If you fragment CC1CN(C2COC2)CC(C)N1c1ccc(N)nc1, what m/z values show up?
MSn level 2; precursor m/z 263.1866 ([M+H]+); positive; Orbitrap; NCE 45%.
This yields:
big peaks:
126.0912 [C7H12NO+] 218.1528 96.0806 [C6H10N+] 150.1025 [C8H12N3+] 98.0963 [C6H12N+]
mid-size peaks:
263.1867 [C14H23N4O+] 137.1074 [C8H13N2+] 136.0869 [C7H10N3+] 109.0759 [C6H9N2+] 108.0555 [C5H6N3+] 167.1179 [C9H15N2O+] 233.1762 [C13H21N4+] 84.0807 [C5H10N+] 203.1293 [C11H15N4+] 111.0916 [C6H11N2+] 95.0602 [C5H7N2+]
